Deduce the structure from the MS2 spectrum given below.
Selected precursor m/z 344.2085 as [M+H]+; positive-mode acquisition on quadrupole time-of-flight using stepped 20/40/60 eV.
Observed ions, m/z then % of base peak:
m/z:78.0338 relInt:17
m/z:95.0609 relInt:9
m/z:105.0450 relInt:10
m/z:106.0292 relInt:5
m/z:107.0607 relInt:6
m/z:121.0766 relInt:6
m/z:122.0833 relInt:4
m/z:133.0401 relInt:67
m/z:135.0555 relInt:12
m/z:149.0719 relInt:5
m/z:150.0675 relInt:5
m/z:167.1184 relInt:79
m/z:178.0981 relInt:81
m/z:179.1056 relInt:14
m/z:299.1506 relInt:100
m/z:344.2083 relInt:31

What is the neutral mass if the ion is [M+H]+? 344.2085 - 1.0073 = 343.2012 Da.
With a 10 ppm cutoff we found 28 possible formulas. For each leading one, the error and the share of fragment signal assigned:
C18H25N5O2 +1.2 ppm, 100%
C15H26FN5O3 -2.2 ppm, 84%
C13H26ClN9 +3.7 ppm, 100%
C16H30N3O3P -3.7 ppm, 84%
C10H30ClN9S -6.2 ppm, 87%
Coverage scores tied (C18H25N5O2, C13H26ClN9); formula set to C18H25N5O2 (+1.2 ppm, RDBE 9).
Proposed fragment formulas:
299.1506 C16H19N4O2+, loss of dimethylamine or ethylamine (C2H7N)
178.0981 C9H12N3O+, loss of C9H14N2O
167.1184 C9H15N2O+, loss of C9H11N3O
133.0401 C7H5N2O+, loss of C11H21N3O
78.0338 C5H4N+, loss of C13H22N4O2
Identified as CCNC(=O)c1ccc(NCC2CCCOC2c2ccnn2C)nc1 (molecular formula C18H25N5O2).
